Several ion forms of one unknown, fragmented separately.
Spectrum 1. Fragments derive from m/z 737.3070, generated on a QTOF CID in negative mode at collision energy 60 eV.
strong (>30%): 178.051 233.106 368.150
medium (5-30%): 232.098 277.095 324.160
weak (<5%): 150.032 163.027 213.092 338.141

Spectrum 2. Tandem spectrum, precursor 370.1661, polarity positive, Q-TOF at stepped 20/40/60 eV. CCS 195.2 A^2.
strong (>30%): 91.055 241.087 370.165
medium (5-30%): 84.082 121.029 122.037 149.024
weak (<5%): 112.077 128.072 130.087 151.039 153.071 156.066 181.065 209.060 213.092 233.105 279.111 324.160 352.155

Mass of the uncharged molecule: 369.1571 from 737.3070 as [2M-H]-, 369.1588 from 370.1661 as [M+H]+.
formula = C21H23NO5
fragments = from the [M+H]+ precursor, 241.087 C15H13O3+; 149.024 C8H5O3+; 122.037 C7H6O2+; 91.055 C7H7+; 84.082 C5H10N+
name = 1-[4-(benzyloxy)-3-methoxybenzoyl]-3-methylpyrrolidine-3-carboxylic acid
smiles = COc1cc(C(=O)N2CCC(C)(C(=O)O)C2)ccc1OCc1ccccc1
